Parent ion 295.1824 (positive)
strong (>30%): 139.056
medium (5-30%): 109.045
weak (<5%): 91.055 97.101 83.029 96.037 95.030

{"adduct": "[M+H]+", "candidate_formulas": "C17H27O2P (+0.9 ppm), C16H23FN2O2 (+2.6 ppm), C16H26N2OS (-5.0 ppm), C11H26N4O3S (+8.7 ppm); 14 CHNOPSFCl formulas within 10 ppm", "formula": "C16H23FN2O2", "fragments": "139.056 C8H8FO+, 109.045 C7H6F+, 97.101 C7H13+, 91.055 C7H7+", "smiles": "COc1cc(F)cc(CNC(=O)NC2CCCC(C)C2)c1", "instrument": "Bruker timsTOF Pro 2", "collision_energy": "40 eV", "ccs": "174.0"}
